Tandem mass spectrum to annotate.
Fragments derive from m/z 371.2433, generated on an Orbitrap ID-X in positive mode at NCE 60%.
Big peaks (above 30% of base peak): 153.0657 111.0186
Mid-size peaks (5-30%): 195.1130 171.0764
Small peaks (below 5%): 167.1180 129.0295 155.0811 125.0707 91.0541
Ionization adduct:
[M+H]+
Which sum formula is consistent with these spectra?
C21H30N4O2
Compound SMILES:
CCCOc1nn(CCC)cc1C(=O)N1CCN(Cc2ccccc2)CC1
